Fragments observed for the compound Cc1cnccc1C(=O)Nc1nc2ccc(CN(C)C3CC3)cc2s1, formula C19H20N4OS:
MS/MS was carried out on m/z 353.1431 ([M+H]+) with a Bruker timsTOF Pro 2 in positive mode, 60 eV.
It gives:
**>30%** 92.0501 [C6H6N+] / 120.0451 [C7H6NO+]
**5-30%** 65.0392 [C5H5+]
**<5%** 136.0219 [C7H6NS+] / 163.0324 [C8H7N2S+]
CCS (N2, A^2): 196.1
